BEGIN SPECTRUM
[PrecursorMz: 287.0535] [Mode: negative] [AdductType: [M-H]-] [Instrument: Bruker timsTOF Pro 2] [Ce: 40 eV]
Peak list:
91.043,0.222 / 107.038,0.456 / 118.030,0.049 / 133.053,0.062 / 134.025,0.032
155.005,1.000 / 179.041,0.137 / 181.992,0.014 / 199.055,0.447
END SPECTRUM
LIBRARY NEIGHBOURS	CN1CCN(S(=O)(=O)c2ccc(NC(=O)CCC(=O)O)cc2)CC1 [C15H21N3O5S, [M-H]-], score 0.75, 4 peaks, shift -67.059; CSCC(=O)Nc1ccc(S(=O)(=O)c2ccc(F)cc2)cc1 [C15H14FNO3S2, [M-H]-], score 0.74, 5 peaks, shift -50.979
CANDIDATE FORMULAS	C11H16N2O3S2 (+1.9 ppm), C12H4N10 (-4.4 ppm), C10H19Cl2FN2S (-7.7 ppm); 52 CHNOPSFCl formulas within 10 ppm
FORMULA	C11H16N2O3S2
SMILES	CSCC(=O)Nc1ccc(S(=O)(=O)N(C)C)cc1
